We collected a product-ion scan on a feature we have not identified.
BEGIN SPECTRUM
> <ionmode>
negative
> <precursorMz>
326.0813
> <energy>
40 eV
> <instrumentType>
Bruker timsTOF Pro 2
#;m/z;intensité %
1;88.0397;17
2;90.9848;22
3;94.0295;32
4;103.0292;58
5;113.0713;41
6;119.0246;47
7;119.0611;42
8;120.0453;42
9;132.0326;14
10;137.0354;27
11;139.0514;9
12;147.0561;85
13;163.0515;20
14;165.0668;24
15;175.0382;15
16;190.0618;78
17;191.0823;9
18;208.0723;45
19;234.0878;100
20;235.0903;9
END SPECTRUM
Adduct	[M-H]-
Formula	C13H17N3O5S
Smiles	CC(NC(=O)c1cccnc1O)C(=O)N1CCS(=O)(=O)CC1
